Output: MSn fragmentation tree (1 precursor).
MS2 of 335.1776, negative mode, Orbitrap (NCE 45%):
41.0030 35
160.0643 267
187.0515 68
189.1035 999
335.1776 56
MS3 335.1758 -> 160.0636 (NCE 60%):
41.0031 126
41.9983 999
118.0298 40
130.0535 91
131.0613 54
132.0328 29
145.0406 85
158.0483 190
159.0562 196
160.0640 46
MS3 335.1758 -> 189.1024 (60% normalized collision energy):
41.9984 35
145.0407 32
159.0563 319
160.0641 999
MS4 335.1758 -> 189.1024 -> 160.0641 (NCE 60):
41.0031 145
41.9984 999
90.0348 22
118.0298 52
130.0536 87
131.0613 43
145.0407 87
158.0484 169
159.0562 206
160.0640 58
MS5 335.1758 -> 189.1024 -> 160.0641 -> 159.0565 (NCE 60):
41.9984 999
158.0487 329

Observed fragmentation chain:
C21H23N2O2- -(C12H15O)-> C9H8N2O-
C21H23N2O2- -(C10H10O)-> C11H13N2O- -(C2H5)-> C9H8N2O- -(H)-> C9H7N2O-
1. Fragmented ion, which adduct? [M-H]-
2. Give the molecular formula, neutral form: C21H24N2O2
3. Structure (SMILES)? CCN1C(=O)CCc2cc(NC(=O)CCCc3ccccc3)ccc21
4. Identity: N-(1-ethyl-2-oxo-1,2,3,4-tetrahydroquinolin-6-yl)-4-phenylbutanamide
